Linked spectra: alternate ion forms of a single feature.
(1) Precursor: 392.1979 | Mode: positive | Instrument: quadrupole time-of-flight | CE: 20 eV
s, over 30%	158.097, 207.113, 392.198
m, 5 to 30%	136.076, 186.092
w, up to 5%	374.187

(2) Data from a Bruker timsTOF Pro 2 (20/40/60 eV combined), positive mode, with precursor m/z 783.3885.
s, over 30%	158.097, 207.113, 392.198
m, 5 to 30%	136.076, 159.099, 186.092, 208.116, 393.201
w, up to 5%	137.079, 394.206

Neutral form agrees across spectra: 391.1906 from 392.1979 as [M+H]+, 391.1906 from 783.3885 as [2M+H]+.
Q: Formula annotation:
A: C23H25N3O3
Q: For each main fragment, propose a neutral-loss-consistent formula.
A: from the [M+H]+ precursor, 207.113 C11H15N2O2+; 186.092 C12H12NO+; 158.097 C11H12N+; 136.076 C8H10NO+
Q: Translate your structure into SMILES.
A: CCc1cccc2c(CC(=O)NC3CCN(c4ccccc4OC)C3=O)c[nH]c12
Q: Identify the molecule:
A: 2-(7-ethyl-1H-indol-3-yl)-N-[1-(2-methoxyphenyl)-2-oxopyrrolidin-3-yl]acetamide
